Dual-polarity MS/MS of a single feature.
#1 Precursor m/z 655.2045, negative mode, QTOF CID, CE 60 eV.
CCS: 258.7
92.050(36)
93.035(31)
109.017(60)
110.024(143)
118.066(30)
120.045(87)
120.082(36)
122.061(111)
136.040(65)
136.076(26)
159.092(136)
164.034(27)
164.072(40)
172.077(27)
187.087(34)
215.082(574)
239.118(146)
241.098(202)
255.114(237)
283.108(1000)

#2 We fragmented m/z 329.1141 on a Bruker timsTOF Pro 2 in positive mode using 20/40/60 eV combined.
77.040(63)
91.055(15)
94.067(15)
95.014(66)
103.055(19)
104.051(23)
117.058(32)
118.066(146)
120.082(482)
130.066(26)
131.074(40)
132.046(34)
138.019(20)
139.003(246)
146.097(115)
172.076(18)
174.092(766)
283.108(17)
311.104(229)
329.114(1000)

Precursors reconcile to 328.1059 from 655.2045 as [2M-H]-, 328.1068 from 329.1141 as [M+H]+.
{"formula": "C17H16N2O5", "fragments": "from the [M+H]+ precursor, 311.104 C17H15N2O4+, 174.092 C11H12NO+, 139.003 C6H3O4+, 120.082 C8H10N+, 118.066 C8H8N+", "smiles": "CC1CC(NC(=O)c2ccc(C(=O)O)o2)C(=O)N1c1ccccc1"}
